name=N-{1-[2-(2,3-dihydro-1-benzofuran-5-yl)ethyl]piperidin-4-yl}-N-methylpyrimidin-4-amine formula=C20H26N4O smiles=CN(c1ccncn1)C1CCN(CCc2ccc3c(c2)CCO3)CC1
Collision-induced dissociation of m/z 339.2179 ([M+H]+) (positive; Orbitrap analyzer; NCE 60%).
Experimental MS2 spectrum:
mz,intensity
91.0543,6
107.0492,2
119.0857,6
147.0807,100
